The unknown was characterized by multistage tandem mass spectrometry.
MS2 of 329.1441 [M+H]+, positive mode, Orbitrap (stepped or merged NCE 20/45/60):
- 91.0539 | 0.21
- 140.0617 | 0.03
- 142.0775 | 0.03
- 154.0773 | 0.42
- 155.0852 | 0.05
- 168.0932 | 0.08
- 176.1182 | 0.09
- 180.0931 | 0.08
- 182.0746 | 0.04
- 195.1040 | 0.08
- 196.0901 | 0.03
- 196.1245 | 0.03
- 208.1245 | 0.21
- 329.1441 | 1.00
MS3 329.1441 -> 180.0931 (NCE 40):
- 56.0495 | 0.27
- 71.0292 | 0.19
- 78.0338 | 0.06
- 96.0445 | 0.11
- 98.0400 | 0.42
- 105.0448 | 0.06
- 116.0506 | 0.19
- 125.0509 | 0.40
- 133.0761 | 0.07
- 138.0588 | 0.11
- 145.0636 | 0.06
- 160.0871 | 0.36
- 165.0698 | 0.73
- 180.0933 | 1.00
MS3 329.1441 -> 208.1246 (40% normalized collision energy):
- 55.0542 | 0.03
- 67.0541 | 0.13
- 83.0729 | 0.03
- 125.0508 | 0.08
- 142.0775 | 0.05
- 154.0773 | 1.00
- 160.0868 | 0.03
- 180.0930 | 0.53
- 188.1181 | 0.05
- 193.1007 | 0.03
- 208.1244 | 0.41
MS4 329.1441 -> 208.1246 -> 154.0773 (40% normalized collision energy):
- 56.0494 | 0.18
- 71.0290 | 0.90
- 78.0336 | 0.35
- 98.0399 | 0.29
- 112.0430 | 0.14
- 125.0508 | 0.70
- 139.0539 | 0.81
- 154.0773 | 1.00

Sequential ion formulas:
C14H22FN4O2S+ -(C5H11NO2S)-> C9H11FN3+
C14H22FN4O2S+ -(C3H7NO2S)-> C11H15FN3+ -(C4H6)-> C7H9FN3+
formula: C14H21FN4O2S
name: N-[1-(6-ethyl-5-fluoropyrimidin-4-yl)piperidin-4-yl]cyclopropanesulfonamide
smiles: c1(CC)ncnc(N2CCC(NS(=O)(=O)C3CC3)CC2)c1F
